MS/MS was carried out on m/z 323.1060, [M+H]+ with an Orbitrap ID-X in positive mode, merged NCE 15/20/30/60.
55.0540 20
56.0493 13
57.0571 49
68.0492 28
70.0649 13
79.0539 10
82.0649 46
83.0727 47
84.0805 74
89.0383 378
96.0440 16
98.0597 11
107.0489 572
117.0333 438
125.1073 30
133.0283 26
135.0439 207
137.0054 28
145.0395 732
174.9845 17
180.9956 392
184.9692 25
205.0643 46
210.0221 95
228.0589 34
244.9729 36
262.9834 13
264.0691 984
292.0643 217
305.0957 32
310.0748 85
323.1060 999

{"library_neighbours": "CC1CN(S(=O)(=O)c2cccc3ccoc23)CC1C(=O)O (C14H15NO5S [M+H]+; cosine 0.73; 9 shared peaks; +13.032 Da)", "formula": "C15H18N2O4S", "fragments": "292.0643 C14H14NO4S+; 264.0691 C13H14NO3S+; 210.0221 C9H8NO3S+; 180.9956 C8H5O3S+; 117.0333 C8H5O+; 107.0489 C7H7O+; 89.0383 C7H5+; 84.0805 C5H10N+", "smiles": "CNC(=O)C1CCCN(S(=O)(=O)c2cccc3ccoc23)C1"}
